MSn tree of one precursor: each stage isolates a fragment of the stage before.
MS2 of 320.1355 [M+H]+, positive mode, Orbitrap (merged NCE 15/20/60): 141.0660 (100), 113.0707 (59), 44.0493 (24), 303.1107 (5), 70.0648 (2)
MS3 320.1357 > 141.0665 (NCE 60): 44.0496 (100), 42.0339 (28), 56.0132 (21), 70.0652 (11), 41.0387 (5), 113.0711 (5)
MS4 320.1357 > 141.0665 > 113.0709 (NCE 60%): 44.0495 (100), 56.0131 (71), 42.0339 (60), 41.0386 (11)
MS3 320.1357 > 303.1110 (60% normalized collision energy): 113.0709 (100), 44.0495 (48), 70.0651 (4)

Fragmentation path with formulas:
C14H18N5O4+ -(C8H9N3O2)-> C6H9N2O2+ -(CO)-> C5H9N2O+
C14H18N5O4+ -(H3N)-> C14H15N4O4+
Formula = C14H17N5O4
Smiles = NC(=O)NC(=O)c1cccc(NC(=O)CN2CCCNC2=O)c1
